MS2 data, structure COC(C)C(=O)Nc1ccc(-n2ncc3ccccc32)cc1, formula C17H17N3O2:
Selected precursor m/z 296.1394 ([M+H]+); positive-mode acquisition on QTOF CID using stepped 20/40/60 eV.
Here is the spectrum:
**W [below 5%]** 208.0901 / 219.0914
**M [5-30%]** 193.0777 [C13H9N2+] / 194.0848 [C13H10N2+] / 210.1038 [C13H12N3+] / 220.0886 [C14H10N3+] / 221.0956 / 236.1192 [C15H14N3+] / 249.0905 / 264.1137 [C16H14N3O+]
**S [above 30% of base peak]** 296.1394 [C17H18N3O2+]
